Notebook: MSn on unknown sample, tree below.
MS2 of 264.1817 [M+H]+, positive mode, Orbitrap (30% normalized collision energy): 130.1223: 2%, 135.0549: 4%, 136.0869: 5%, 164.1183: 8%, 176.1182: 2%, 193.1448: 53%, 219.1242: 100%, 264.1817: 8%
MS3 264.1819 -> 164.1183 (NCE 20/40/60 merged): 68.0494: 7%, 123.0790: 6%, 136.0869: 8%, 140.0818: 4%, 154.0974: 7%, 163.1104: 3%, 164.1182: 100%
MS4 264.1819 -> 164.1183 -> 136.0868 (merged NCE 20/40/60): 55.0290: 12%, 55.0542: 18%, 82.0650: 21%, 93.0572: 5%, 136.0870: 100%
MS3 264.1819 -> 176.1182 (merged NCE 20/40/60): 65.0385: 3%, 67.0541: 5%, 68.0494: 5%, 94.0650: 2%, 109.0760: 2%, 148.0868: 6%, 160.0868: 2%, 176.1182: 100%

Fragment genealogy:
C13H22N5O+ -(C4H8N2O)-> C9H14N3+ -(C2H4)-> C7H10N3+
C13H22N5O+ -(C3H8N2O)-> C10H14N3+
Molecular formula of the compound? C13H21N5O. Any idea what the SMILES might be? CCNC(=O)N1CCCC(c2nnc3n2CCC3)C1.
